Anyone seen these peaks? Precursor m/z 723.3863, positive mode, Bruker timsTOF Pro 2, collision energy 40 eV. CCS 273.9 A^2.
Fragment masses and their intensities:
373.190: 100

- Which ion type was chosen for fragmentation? [2M+Na]+
- Monoisotopic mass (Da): 350.1994
- Top-ranked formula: C22H26N2O2
